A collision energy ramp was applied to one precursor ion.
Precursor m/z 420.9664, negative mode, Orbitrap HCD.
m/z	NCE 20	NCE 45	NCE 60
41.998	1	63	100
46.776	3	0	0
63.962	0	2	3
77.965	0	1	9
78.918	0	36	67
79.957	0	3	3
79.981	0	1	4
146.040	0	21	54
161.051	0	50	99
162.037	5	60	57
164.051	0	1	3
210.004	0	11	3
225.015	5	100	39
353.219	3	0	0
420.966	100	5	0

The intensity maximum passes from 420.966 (C17H11BrFN2O3S-) at low energy to 41.998 (CNO-) at high energy.
adduct	[M-H]-
formula	C17H12BrFN2O3S
smiles	O=C(Cc1ccc(Br)cc1)NS(=O)(=O)c1ccc(F)c2ncccc12
